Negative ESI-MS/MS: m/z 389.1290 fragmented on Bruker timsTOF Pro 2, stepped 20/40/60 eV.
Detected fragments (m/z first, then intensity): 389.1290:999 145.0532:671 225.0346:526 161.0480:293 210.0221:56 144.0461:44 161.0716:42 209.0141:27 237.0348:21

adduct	[M-H]-
formula	C18H22N4O4S
groups	lactam, alcohol, sulfonamide, benzene ring, pyrrolidine, pyrazole
smiles	Cn1cc(C2CN(S(=O)(=O)c3ccc4c(c3)CCC(=O)N4)CC2CO)cn1
